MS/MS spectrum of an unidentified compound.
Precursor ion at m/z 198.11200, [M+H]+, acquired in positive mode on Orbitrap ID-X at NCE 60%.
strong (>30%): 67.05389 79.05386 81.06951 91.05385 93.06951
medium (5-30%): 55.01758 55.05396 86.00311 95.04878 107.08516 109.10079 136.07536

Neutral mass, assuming [M+H]+: 198.11200 - 1.0073 = 197.1047 Da.
My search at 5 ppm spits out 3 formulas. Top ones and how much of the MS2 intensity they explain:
C8H17F2NS -1.3 ppm, 2%
C5H16ClN5O +2.0 ppm, 0%
C10H15NO3 -2.4 ppm, 97%
m/z 95.04878 fits C10H15NO3 (as C6H7O+) and rules out C8H17F2NS.
Given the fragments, C10H15NO3 is the most plausible formula (-2.4 ppm; RDBE 4).
Formulas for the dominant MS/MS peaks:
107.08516 C8H11+, loss of C2H5NO3
95.04878 C6H7O+, loss of C4H9NO2
93.06951 C7H9+, loss of C3H7NO3
91.05385 C7H7+, loss of C3H9NO3
81.06951 C6H9+, loss of C4H7NO3
79.05386 C6H7+, loss of C4H9NO3
67.05389 C5H7+, loss of C5H9NO3
55.05396 C4H7+, loss of C6H9NO3
55.01758 C3H3O+, loss of C7H13NO2
The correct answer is 2-oxo-decahydroquinoline-4-carboxylic acid, C10H15NO3, SMILES O=C1CC(C(=O)O)C2CCCCC2N1.
Isomers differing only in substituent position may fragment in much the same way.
